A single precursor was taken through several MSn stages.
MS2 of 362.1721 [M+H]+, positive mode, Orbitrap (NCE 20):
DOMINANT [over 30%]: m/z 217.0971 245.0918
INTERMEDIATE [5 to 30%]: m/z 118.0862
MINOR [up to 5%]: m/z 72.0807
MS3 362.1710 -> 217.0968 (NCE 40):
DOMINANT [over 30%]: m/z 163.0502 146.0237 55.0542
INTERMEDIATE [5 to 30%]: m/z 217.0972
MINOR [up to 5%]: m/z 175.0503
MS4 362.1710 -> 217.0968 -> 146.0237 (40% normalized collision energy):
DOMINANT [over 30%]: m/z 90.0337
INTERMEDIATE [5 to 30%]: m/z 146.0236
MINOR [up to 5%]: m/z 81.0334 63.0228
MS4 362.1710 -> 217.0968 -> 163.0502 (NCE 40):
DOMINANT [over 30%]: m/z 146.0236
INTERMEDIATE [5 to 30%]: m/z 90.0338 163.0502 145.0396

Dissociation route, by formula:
C18H24N3O5+ -(C6H11NO3)-> C12H13N2O2+ -(C4H9N)-> C8H4NO2+
C18H24N3O5+ -(C6H11NO3)-> C12H13N2O2+ -(C4H6)-> C8H7N2O2+
1. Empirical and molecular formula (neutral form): C18H23N3O5
2. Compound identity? (S)-2-((S)-2-(2,4-dioxo-1,2-dihydroquinazolin-3(4H)-yl)-3-methylbutanamido)-3-methylbutanoic acid
3. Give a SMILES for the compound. CC(C)C(C(=O)NC(C(=O)O)C(C)C)n1c(=O)[nH]c2ccccc2c1=O
